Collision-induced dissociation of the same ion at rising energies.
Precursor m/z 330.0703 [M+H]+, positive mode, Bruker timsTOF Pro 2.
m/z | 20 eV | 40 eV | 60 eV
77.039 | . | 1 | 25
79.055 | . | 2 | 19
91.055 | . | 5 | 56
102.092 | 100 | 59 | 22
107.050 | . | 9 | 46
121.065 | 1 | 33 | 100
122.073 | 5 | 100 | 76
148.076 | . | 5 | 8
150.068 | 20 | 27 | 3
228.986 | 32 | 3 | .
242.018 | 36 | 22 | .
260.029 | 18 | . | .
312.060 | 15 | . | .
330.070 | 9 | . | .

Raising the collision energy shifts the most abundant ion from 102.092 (C5H12NO+) to 121.065 (C8H9O+).
Question: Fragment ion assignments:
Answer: 312.060 C14H19BrNO2+, 260.029 C10H15BrNO2+, 242.018 C10H13BrNO+, 228.986 C9H10BrO2+, 150.068 C9H10O2+, 122.073 C8H10O+, 121.065 C8H9O+, 107.050 C7H7O+
Question: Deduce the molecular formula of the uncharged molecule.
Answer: C14H20BrNO3
Question: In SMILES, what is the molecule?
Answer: CCCC(=O)N(C)C(CO)c1cc(OC)ccc1Br
